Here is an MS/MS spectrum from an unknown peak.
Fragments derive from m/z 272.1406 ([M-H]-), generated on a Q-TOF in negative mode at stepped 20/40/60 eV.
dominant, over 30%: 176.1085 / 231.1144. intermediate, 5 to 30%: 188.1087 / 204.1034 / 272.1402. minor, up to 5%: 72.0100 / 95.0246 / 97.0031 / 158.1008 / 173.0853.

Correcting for [M-H]-, the parent compound comes out at 272.1406 + 1.0073 = 273.1479 Da.
Tolerance 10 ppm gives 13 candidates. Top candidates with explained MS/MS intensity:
C7H21ClFN7O -0.5 ppm, 86%
C15H19N3O2 +0.5 ppm, 96%
C12H20FN3O3 -3.6 ppm, 35%
C13H24NO3P -5.5 ppm, 35%
C8H16FN9O +6.2 ppm, 41%
The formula C15H19N3O2 best accounts for the observed fragments, at +0.5 ppm and RDBE 8.
Annotated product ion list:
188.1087 C12H14NO-, loss of C3H4N2O
176.1085 C11H14NO-, loss of C4H4N2O
95.0246 C4H3N2O-, loss of C11H15NO
Putative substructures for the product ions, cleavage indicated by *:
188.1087 *CNC(=O)c1ccc(C(C)(C)C)cc1
176.1085 *NC(=O)c1ccc(C(C)(C)C)cc1
95.0246 *Cc1nc(C)no1
Output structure Cc1noc(CNC(=O)c2ccc(C(C)(C)C)cc2)n1, formula C15H19N3O2.
